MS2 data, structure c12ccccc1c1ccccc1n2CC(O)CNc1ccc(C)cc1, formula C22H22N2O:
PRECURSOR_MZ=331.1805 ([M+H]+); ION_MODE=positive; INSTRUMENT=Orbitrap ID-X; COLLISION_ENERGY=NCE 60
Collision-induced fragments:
ProductMz: 206.0965 180.0808 120.0806
Relative: 12 100 32
label: [C15H12N+] [C13H10N+] [C8H10N+]
